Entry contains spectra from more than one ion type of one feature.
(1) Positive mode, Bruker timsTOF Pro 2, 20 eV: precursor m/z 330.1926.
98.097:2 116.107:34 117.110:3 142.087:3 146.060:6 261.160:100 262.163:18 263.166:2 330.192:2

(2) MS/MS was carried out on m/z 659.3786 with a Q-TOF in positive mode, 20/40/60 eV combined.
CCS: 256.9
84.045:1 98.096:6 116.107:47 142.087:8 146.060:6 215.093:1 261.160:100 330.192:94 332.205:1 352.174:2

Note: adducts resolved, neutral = 329.1853 from 330.1926 as [M+H]+; 329.1857 from 659.3786 as [2M+H]+.
Formula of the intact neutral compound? C17H23N5O2. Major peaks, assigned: from the [2M+H]+ precursor, 330.192 C17H24N5O2+; 261.160 C15H21N2O2+; 146.060 C9H8NO+; 142.087 C7H12NO2+; 116.107 C6H14NO+. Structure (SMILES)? CC1CN(C(=O)NCc2ccc(Cn3cncn3)cc2)CC(C)O1.
